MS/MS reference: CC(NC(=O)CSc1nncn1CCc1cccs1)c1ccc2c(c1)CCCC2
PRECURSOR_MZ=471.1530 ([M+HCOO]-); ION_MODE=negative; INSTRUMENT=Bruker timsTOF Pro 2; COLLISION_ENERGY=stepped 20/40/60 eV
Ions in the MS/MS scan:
315.1301(100%) 139.9927(14%) 98.9897(9%) 99.9984(9%) 114.0135(3%) 111.9998(3%) 241.1452(2%)
